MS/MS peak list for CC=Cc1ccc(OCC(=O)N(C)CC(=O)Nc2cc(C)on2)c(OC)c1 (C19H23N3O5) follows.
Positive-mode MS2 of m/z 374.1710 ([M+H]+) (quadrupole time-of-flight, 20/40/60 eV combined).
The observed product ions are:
Peak m/z, abundance, annotation
77.037, 0.10, C6H5+
79.055, 0.18, C6H7+
84.043, 0.09, C4H6NO+
103.061, 0.09, 
104.064, 0.08, C8H8+
107.050, 0.58, C7H7O+
112.041, 0.26, C5H6NO2+
115.055, 0.20, C9H7+
117.071, 0.09, C9H9+
128.051, 0.10, 
137.061, 0.08, C8H9O2+
145.067, 0.07, C10H9O+
149.059, 0.08, 
162.063, 0.13, 
162.067, 0.51, C8H8N3O+
163.076, 1.00, C10H11O2+
177.093, 0.30, C11H13O2+
244.096, 0.09, 
249.125, 0.09, C13H17N2O3+
276.121, 0.45, 
CCS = 196.1
